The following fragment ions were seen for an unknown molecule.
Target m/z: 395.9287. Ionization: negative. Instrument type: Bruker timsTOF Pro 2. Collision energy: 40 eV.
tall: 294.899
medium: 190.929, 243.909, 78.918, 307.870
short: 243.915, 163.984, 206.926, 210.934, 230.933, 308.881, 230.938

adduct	[M-H]-
neutral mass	396.9366
fragments	78.918 Br-
diagnostic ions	78.918 = bromide
formula	C11H10BrF2N3O2S2
rdbe	7
smiles	s1c(NS(=O)(=O)c2cc(F)c(Br)cc2F)nnc1C(C)C
